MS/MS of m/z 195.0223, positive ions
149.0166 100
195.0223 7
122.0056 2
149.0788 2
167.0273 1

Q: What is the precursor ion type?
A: [M+H]+
Q: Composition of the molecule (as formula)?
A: C8H6N2O2S
Q: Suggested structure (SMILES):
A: Cc1csc2c(C(=O)O)ncnc12
Q: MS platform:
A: Orbitrap ID-X
Q: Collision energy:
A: NCE 30%
